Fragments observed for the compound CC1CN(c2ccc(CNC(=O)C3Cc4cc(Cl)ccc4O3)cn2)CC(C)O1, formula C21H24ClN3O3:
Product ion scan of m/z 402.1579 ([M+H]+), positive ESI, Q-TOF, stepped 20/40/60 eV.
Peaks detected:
107.061: 10 <C6H7N2+>
120.081: 19 <C8H10N+>
125.016: 4 <C7H6Cl+>
132.068: 6 <C8H8N2+>
133.076: 5 <C8H9N2+>
135.092: 4 <C8H11N2+>
146.081: 4
147.092: 27 <C9H11N2+>
174.104: 4
190.099: 6
205.134: 20 <C12H17N2O+>
328.084: 4 <C17H15ClN3O2+>
344.116: 31 <C18H19ClN3O2+>
384.147: 10 <C21H23ClN3O2+>
402.158: 100 <C21H25ClN3O3+>
CCS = 192.1
